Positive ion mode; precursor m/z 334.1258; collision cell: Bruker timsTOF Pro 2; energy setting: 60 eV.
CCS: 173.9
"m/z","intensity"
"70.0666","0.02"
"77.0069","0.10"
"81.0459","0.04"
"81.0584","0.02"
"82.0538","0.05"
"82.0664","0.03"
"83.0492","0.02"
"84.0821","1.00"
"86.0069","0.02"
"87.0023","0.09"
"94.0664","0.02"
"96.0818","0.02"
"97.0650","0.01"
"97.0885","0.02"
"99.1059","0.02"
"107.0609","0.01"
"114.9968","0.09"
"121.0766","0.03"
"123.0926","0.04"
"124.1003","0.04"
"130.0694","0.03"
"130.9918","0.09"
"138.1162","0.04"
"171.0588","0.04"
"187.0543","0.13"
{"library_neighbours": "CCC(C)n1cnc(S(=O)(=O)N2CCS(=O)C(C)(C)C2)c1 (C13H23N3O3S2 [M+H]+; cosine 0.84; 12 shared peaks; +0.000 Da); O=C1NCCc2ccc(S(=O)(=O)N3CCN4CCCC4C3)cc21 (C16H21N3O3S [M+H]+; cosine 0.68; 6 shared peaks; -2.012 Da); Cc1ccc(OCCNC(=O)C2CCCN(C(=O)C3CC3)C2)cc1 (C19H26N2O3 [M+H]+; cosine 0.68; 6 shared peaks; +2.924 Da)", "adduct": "[M+H]+", "candidate_formulas": "C13H23N3O3S2 (+1.3 ppm), C10H19ClF3N5O2 (+1.8 ppm), C12H19F4NO5 (-4.2 ppm), C13H23F4NS2 (-6.8 ppm), C16H17ClFN5 (+8.6 ppm); 62 CHNOPSFCl formulas within 10 ppm", "formula": "C13H23N3O3S2", "groups": "sulfonamide, imidazole", "smiles": "S(=O)(=O)(c1cn(CC(C)C)cn1)N1CCS(=O)C(C)(C)C1", "name": "2,2-dimethyl-4-{[1-(2-methylpropyl)-1H-imidazol-4-yl]sulfonyl}-1lambda4-thiomorpholin-1-one"}
